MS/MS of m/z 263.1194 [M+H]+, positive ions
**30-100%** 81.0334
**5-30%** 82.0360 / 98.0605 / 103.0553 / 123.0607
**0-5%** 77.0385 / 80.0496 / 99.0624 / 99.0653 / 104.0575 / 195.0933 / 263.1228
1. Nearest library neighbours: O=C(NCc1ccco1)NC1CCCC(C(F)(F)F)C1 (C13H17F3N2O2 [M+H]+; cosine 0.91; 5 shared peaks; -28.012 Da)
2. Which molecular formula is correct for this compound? C14H15FN2O2
3. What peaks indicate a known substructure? 77.0385 = phenyl
4. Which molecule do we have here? 1-[2-(2-fluorophenyl)ethyl]-3-[(furan-2-yl)methyl]urea
5. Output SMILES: O=C(NCCc1ccccc1F)NCc1ccco1
6. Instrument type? Bruker timsTOF Pro 2
7. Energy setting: 20/40/60 eV combined
8. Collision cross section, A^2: 153.7
